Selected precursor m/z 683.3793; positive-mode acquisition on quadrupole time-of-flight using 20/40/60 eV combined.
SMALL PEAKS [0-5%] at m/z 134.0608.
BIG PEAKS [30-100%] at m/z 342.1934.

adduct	[2M+H]+
formula	C18H23N5O2
fragments	342.1934 C18H24N5O2+; 134.0608 C8H8NO+
groups	amide; pyridine; pyrrolidine; pyrimidine
smiles	CCc1cnccc1C(=O)N1CCC(c2cc(O)nc(N(C)C)n2)C1
